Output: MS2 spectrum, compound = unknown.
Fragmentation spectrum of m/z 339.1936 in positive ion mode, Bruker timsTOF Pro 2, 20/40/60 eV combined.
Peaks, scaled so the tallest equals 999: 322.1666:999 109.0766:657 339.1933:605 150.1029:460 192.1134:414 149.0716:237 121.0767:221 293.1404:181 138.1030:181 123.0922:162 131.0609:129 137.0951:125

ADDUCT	[M+H]+
NEUTRAL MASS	338.1855
PRECURSOR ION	C18H23N6O+
FRAGMENTS	322.1666 C18H20N5O+; 293.1404 C17H17N4O+; 150.1029 C8H12N3+; 121.0767 C7H9N2+; 109.0766 C6H9N2+
NEUTRAL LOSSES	H3N (ammonia) to 322.1666
FORMULA	C18H22N6O
RDBE	11
GROUPS	primary amine; secondary amine; benzene ring; pyrrolidine; pyrazole
SMILES	Cc1c(C2CNCC2c2nc(-c3ccc(CN)cc3)no2)cnn1C
